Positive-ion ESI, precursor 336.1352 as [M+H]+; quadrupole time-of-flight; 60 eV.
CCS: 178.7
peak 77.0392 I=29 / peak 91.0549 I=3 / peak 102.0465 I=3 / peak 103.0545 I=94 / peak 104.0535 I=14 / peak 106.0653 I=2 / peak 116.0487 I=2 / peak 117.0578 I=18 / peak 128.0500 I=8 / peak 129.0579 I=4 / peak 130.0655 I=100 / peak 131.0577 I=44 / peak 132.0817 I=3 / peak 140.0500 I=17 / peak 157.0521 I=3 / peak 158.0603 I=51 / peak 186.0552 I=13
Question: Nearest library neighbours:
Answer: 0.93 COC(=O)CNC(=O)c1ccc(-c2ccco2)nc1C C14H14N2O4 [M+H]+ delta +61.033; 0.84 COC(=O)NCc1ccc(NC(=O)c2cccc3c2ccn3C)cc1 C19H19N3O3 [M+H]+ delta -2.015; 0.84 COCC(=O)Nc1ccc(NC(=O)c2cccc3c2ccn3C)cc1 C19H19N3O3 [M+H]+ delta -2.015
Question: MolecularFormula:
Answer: C19H17N3O3
Question: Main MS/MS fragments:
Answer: 158.0603 C10H8NO+; 130.0655 C9H8N+; 103.0545 C8H7+
Question: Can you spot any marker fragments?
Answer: 77.0392 = phenyl
Question: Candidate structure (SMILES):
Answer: c1coc(-c2ccc(C(=O)Nc3cccc(C(N)=O)c3C)c(C)n2)c1
